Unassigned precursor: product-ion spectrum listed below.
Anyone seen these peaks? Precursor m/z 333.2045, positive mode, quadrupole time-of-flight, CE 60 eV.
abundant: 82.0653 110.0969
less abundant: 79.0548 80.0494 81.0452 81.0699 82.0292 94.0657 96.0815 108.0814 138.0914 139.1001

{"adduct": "[M+H]+", "precursor_ion": "C16H25N6O2+", "fragments": "110.0969 C7H12N+, 82.0653 C5H8N+, 81.0699 C6H9+", "formula": "C16H24N6O2", "groups": "amide; tertiary amine; piperidine", "smiles": "Cc1cc(NC(=O)CN2CCCCC2Cn2nc(C)nc2C)on1", "name": "2-{2-[(3,5-dimethyl-1H-1,2,4-triazol-1-yl)methyl]piperidin-1-yl}-N-(3-methyl-1,2-oxazol-5-yl)acetamide"}
